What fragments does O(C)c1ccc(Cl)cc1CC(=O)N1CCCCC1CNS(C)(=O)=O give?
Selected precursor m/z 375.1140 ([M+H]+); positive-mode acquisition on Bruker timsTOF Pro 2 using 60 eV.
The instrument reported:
m/e,norm. int.
81.070,6
84.081,4
89.039,14
91.054,9
98.097,22
99.000,5
125.016,100
155.026,19
193.101,6
CCS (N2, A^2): 181.1
